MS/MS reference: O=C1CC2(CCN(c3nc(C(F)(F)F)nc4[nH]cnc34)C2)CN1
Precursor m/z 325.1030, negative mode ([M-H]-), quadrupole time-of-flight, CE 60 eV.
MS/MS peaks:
strong (>30%): 201.0285 117.0210 132.0314 214.0346 202.0341 228.0508
medium (5-30%): 187.0243 266.0660
